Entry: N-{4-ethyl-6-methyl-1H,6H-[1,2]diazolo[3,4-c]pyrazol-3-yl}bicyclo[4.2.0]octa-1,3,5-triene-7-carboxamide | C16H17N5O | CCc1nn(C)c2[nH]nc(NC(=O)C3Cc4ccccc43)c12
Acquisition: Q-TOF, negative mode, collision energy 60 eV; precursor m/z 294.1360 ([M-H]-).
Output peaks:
144.0452 100 "C9H6NO-", 134.0596 90 "C8H8NO-", 119.0356 84 "C5H3N4-", 64.0075 83, 79.0303 74, 117.0338 21 "C8H5O-", 126.0340 18 "C9H4N-", 116.0496 10 "C8H6N-", 90.0101 8, 149.0820 5 "C7H9N4-", 91.0297 5, 142.0290 4
CCS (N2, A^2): 177.5
